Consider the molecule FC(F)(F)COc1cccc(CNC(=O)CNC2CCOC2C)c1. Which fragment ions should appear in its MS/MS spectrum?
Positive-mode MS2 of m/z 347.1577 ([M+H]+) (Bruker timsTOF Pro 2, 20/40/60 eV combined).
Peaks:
Mz: [70.066, 84.082, 85.066, 86.097, 91.056, 96.082, 107.051, 114.092, 189.053, 206.079, 218.079, 263.101, 317.148, 319.127, 329.148, 347.159]
int: [2, 3, 12, 3, 4, 8, 2, 42, 87, 8, 2, 16, 32, 2, 32, 100]
label: ["C4H8N+", "C5H10N+", "C5H9O+", "C5H12N+", null, "C6H10N+", null, "C6H12NO+", "C9H8F3O+", "C9H11F3NO+", "C10H11F3NO+", "C11H14F3N2O2+", "C15H20F3N2O2+", "C14H18F3N2O3+", "C16H20F3N2O2+", "C16H22F3N2O3+"]
Collision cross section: 181.2
